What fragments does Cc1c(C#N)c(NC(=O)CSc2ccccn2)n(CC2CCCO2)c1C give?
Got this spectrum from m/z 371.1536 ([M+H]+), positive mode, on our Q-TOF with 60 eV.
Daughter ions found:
major, > 30 %:
78.034, 124.022
moderate, 5–30 %:
126.018, 152.017, 176.082, 254.039, 255.046, 268.054
minor, ≤ 5 %:
133.077, 134.073, 135.056, 148.088, 270.056, 282.069
